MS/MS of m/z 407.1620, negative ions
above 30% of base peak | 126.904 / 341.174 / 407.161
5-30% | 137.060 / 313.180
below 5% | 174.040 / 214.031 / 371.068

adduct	[M+Cl]-
formula	C22H28O5
fragments	341.174 C21H25O4-, 313.180 C20H25O3-, 137.060 C8H9O2-
rdbe	9
class	Lipids and lipid-like molecules > Steroids and steroid derivatives > Hydroxysteroids
smiles	C1=C2CCC3C(C(=O)CC4(C)C3CC(C)C4(O)C(=O)CO)C2(C)C=CC1=O
name	meprednisone
instrument	Orbitrap ID-X
collision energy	NCE 20%
